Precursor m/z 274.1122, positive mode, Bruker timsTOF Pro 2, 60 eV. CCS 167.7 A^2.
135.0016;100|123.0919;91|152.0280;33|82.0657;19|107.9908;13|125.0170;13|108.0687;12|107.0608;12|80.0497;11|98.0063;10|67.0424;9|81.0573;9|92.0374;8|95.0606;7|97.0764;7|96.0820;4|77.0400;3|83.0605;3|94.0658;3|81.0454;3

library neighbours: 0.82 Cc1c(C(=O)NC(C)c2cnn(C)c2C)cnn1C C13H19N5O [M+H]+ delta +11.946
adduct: [M+H]+
neutral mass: 273.1048
candidate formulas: C13H15N5S (+0.4 ppm), C14H21Cl2N (-0.7 ppm), C9H18ClF2N3O2 (-2.3 ppm), C7H17F2N5O2S (-8.0 ppm); 23 CHNOPSFCl formulas within 10 ppm
formula: C13H15N5S
fragments: 152.0280 C6H6N3S+, 135.0016 C6H3N2S+, 123.0919 C7H11N2+
smiles: Cc1c(C(C)Nc2ncnc3sccc23)cnn1C
